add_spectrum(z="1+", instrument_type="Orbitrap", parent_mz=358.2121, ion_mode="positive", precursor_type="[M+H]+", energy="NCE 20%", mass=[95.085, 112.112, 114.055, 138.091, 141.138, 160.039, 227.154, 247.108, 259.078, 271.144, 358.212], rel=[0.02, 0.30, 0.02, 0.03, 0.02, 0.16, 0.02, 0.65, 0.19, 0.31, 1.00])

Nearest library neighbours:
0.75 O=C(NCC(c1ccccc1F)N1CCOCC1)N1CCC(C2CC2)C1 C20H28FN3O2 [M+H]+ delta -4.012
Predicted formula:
C20H27N3O3
Note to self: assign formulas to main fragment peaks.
271.144 C16H19N2O2+; 247.108 C13H15N2O3+; 160.039 C9H6NO2+; 112.112 C7H14N+
Which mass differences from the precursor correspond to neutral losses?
C4H9NO (morpholine) to 271.144
Notes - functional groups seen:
amide, urea, benzene ring, morpholine, pyrrolidine
Give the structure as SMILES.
Cc1cc(C(=O)N2CCOCC2)ccc1NC(=O)N1CCC(C2CC2)C1
